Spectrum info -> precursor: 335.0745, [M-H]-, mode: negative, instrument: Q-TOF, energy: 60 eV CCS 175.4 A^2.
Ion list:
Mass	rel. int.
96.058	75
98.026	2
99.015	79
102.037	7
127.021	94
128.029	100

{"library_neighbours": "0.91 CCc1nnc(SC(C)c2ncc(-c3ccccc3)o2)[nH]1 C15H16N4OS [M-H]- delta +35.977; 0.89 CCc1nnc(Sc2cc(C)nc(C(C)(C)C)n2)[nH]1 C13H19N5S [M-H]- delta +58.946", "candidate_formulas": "C15H17ClN4OS (+1.8 ppm), C17H14F2O5 (+2.5 ppm), C15H16F4O2S (+3.2 ppm), C13H8N10O2 (-4.1 ppm); 102 CHNOPSFCl formulas within 10 ppm", "formula": "C15H17ClN4OS", "fragments": "128.029 C4H6N3S-; 102.037 C4H8NS-; 99.015 C4H5NS-; 96.058 C4H6N3-", "smiles": "CCc1nnc(SC2CCCN(c3ccccc3Cl)C2=O)[nH]1", "name": "1-(2-chlorophenyl)-3-[(5-ethyl-4H-1,2,4-triazol-3-yl)sulfanyl]piperidin-2-one"}
